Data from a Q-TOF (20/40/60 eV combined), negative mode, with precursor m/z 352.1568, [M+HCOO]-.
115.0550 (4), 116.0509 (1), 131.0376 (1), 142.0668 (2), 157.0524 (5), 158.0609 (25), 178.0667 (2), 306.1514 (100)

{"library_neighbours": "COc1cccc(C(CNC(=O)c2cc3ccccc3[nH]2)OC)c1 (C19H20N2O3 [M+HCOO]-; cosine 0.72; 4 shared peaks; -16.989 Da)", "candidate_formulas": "C17H22FNO3 (+0.7 ppm), C14H23F2NO4 (-3.0 ppm), C13H18FN7O (+9.5 ppm); 21 CHNOPSFCl formulas within 10 ppm", "formula": "C17H22FNO3", "fragments": "306.1514 C17H21FNO3-; 158.0609 C10H8NO-; 115.0550 C9H7-", "rdbe": "7", "groups": "amide, alcohol, benzene ring, aryl fluoride", "smiles": "O=C(NCC(O)COCC1CC1)C1CC1c1ccccc1F"}
